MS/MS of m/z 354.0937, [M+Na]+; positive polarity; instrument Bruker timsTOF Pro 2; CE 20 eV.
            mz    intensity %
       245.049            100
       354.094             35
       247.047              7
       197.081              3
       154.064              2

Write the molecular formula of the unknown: C18H18FNO2S. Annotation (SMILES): O=C(CS(=O)Cc1ccc(F)cc1)N1CCc2ccccc2C1.
